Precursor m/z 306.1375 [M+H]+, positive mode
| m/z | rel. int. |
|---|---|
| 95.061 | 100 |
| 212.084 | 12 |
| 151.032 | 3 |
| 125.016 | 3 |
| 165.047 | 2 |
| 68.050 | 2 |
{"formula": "C16H20ClN3O", "smiles": "Cc1c[nH]nc1CN1CC(CO)C(c2ccc(Cl)cc2)C1", "instrument": "Bruker timsTOF Pro 2", "collision_energy": "40 eV", "ccs": "175.6"}
